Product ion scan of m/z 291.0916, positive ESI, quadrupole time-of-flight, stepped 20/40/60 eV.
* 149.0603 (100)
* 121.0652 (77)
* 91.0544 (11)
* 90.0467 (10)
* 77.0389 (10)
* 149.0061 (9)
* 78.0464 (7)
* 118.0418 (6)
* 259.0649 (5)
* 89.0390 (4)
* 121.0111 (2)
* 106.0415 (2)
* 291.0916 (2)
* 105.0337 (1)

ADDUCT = [M+H]+
FORMULA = C13H14N4O2S
NEUTRAL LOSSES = CH4O (methanol) to 259.0649
SMILES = COC(=O)c1ccc(CSc2nnnn2C2CC2)cc1
